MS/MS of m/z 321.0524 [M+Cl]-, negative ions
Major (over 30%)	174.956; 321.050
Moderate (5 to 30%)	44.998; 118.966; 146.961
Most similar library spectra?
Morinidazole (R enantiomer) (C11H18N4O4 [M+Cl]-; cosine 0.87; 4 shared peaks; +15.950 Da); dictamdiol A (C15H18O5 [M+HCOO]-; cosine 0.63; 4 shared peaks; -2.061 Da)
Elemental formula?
C9H11FN6O4
Which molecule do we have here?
Azvudine
Structure, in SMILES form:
[N-]=[N+]=NC1(CO)OC(n2ccc(N)nc2=O)C(F)C1O
Instrument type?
Orbitrap ID-X
Which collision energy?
NCE 15/20/60 merged
